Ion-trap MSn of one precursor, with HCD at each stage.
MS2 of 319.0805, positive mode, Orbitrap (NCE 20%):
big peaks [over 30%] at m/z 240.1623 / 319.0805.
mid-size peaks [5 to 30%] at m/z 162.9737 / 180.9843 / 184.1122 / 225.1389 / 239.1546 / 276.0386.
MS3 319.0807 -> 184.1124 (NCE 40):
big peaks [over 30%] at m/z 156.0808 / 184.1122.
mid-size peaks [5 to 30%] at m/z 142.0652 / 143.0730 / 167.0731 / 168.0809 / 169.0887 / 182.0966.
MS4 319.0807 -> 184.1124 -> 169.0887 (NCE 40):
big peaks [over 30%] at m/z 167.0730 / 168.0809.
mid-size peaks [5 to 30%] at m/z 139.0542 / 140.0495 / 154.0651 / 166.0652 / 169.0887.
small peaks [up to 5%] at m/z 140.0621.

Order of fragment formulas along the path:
C16H20BrN2+ -(C3H6BrN)-> C13H14N+ -(CH3)-> C12H11N+
1. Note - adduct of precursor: [M+H]+
2. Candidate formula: C16H19BrN2
3. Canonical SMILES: CCN1CCn2c3c(c4cc(Br)ccc42)CCCC31
4. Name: Antidepressant agent 1
